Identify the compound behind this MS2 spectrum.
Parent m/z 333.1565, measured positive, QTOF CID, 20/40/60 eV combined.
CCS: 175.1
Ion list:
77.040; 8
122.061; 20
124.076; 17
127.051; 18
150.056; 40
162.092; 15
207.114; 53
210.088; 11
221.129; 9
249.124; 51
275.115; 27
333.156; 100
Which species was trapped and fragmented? [M+H]+
Determine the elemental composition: C16H20N4O4
Any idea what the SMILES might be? Cc1noc(C2CN(C(=O)c3noc4c3CCCC4)CC(C)O2)n1
